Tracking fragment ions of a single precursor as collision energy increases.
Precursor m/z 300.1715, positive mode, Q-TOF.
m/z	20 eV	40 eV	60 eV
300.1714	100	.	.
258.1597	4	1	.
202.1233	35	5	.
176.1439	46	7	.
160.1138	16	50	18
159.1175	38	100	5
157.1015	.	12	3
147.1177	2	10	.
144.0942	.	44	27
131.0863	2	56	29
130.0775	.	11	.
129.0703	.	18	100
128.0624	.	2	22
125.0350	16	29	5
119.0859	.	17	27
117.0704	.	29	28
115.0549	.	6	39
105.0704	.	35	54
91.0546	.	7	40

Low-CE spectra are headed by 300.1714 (C17H22N3O2+); high-CE spectra are headed by 129.0703 (C10H9+).
1. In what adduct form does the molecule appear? [M+H]+
2. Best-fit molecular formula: C17H21N3O2
3. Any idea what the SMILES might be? Cc1cc(NC(=O)N2CCc3c(cccc3C(C)C)C2)no1
4. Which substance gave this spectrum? N-(5-methyl-1,2-oxazol-3-yl)-5-(propan-2-yl)-1,2,3,4-tetrahydroisoquinoline-2-carboxamide
